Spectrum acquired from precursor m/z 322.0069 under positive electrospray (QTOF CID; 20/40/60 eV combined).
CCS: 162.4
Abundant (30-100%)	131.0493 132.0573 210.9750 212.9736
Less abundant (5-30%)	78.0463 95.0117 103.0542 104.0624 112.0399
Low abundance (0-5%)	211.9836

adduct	[M+H]+
formula	C14H12BrNO3
smiles	O=C(NC1CCOc2c(Br)cccc21)c1ccoc1
